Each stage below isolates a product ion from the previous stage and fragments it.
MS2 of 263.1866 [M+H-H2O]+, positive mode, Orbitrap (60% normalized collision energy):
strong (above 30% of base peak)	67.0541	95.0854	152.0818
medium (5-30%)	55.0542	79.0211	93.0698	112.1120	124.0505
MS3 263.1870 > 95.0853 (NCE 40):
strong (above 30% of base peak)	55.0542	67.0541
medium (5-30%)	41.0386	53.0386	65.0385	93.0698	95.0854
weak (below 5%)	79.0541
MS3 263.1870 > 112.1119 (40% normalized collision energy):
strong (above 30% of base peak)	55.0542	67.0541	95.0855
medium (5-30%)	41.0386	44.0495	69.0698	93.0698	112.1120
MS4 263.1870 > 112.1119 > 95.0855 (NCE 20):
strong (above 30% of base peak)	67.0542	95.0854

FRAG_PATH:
C14H23N4O+ -(C7H12N4O)-> C7H11+
C14H23N4O+ -(C7H9N3O)-> C7H14N+ -(H3N)-> C7H11+
1. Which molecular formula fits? C14H24N4O2
2. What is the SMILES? CCc1nn(C)cc1NC(=O)NCC1(O)CCCCC1
